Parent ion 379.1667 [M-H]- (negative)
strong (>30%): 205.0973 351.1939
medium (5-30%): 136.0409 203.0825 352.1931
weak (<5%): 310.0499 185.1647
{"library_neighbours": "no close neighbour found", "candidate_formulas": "C22H24N2O4 (+1.0 ppm), C19H28ClF3O2 (+2.6 ppm), C17H24F4N2O3 (+4.4 ppm), C12H27F3N4O4S (+9.1 ppm), C12H28N8O2S2 (-9.7 ppm); 85 CHNOPSFCl formulas within 10 ppm", "formula": "C22H24N2O4", "fragments": "205.0973 C11H13N2O2-; 203.0825 C11H11N2O2-; 136.0409 C7H6NO2-", "smiles": "O=C(CC1CCOc2ccccc21)N1CCN(C(=O)c2ccccc2O)CC1", "instrument": "Bruker timsTOF Pro 2", "collision_energy": "40 eV", "ccs": "203.0"}
